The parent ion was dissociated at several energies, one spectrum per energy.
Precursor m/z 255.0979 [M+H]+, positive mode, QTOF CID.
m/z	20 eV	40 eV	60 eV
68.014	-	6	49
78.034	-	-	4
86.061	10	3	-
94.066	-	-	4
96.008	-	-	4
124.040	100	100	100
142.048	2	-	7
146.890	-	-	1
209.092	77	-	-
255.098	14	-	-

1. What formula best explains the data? C11H14N2O5
2. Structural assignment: CCc1ocnc1C(=O)N1CCOC(C(=O)O)C1
3. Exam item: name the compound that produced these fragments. 4-(5-ethyl-1,3-oxazole-4-carbonyl)morpholine-2-carboxylic acid
